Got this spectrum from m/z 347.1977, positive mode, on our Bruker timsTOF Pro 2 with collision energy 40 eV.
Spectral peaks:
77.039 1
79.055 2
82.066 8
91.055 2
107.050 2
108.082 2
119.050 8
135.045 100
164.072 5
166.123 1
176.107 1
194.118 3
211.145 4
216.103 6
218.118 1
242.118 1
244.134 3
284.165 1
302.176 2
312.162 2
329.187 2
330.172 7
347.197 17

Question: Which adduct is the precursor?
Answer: [M+H]+
Question: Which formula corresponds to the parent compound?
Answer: C19H26N2O4
Question: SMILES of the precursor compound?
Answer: NC(=O)C1CCOC1CC1CCN(Cc2cccc(C(=O)O)c2)CC1
